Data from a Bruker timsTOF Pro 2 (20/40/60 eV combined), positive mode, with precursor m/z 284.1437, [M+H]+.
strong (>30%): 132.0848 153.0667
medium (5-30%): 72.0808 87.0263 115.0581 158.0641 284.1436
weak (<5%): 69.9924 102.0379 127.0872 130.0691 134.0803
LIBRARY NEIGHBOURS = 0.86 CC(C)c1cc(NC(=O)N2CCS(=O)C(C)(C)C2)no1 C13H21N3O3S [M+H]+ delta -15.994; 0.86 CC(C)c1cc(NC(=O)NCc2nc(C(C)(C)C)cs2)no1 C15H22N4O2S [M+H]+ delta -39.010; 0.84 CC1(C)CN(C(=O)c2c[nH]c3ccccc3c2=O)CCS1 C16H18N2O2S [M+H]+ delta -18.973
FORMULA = C13H21N3O2S
PRECURSOR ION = C13H22N3O2S+
FRAGMENTS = 153.0667 C7H9N2O2+, 132.0848 C6H14NS+, 115.0581 C6H11S+, 87.0263 C4H7S+, 72.0808 C4H10N+
GROUPS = urea; thioether
SMILES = CC(C)c1cc(NC(=O)N2CCSC(C)(C)C2)no1
